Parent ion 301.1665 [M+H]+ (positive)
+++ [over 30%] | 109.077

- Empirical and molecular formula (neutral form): C16H20N4O2
- Main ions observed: 109.077 C6H9N2+
- From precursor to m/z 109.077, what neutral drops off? C10H12N2O2
- How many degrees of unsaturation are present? 9
- Elucidated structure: COCCc1ccc2oc(NCc3cn(C)nc3C)nc2c1
- MS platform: Bruker timsTOF Pro 2
- Energy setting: stepped 20/40/60 eV
- Collision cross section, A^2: 174.2
